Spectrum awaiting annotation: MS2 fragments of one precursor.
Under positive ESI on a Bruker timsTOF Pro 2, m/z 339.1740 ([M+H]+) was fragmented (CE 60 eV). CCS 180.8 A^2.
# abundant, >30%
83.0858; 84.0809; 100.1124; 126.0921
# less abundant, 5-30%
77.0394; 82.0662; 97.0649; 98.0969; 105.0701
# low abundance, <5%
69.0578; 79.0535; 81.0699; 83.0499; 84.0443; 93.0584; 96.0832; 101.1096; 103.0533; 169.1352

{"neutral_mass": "338.1664", "precursor_ion": "C17H27N2O3S+", "fragments": "126.0921 C7H12NO+, 105.0701 C8H9+, 100.1124 C6H14N+, 84.0809 C5H10N+, 83.0858 C6H11+", "diagnostic_ions": "84.0809 = tetrahydropyridinium (piperidine type), 77.0394 = phenyl", "formula": "C17H26N2O3S", "rdbe": "6", "groups": "sulfone, urea, benzene ring, piperidine", "smiles": "C(CS(=O)(=O)CCNC(=O)N1CCC(C)CC1)c1ccccc1"}
